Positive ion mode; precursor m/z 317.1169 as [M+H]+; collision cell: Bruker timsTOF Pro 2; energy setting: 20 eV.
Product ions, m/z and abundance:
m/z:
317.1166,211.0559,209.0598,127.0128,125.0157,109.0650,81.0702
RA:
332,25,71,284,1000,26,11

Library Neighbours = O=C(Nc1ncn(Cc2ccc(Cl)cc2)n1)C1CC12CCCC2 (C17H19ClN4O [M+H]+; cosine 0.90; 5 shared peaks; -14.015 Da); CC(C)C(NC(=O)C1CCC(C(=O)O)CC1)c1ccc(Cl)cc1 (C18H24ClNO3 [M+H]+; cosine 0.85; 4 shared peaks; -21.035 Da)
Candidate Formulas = C16H17ClN4O (+1.7 ppm), C10H21FN2O6S (-2.6 ppm), C16H16F4O2 (+3.1 ppm), C15H22Cl2N2O (-4.1 ppm), C9H20N2O10 (-6.9 ppm); 61 CHNOPSFCl formulas within 10 ppm
Formula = C16H17ClN4O
Precursor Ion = C16H18ClN4O+
Fragments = 209.0598 C9H10ClN4+; 125.0157 C7H6Cl+
Diagnostic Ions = 125.0157 = chlorobenzyl
Smiles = O=C(Nc1ncn(Cc2ccc(Cl)cc2)n1)C1CC1C1CC1
Name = N-{1-[(4-chlorophenyl)methyl]-1H-1,2,4-triazol-3-yl}-[1,1'-bi(cyclopropane)]-2-carboxamide
